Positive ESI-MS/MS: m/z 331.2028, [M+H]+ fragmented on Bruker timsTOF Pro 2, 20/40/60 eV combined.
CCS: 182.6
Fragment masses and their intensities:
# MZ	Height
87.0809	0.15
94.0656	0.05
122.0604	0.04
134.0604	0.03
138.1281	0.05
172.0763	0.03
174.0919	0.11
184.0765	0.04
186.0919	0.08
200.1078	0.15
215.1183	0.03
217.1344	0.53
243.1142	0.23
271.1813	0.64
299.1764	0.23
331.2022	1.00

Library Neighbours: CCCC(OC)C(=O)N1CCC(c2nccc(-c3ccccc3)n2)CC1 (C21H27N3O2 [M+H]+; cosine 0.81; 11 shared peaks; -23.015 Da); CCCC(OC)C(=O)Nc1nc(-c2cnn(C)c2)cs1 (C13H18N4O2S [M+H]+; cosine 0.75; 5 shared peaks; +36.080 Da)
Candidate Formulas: C9H27FN8O2S (-2.0 ppm), C19H26N2O3 (+3.6 ppm), C19H26F4 (-4.7 ppm), C16H30N2O3S (-6.6 ppm), C16H27F5O (-8.1 ppm); 26 CHNOPSFCl formulas within 10 ppm
Formula: C19H26N2O3
Smiles: CCCC(OC)C(=O)N1CCC(c2nc3cccc(C)c3o2)CC1
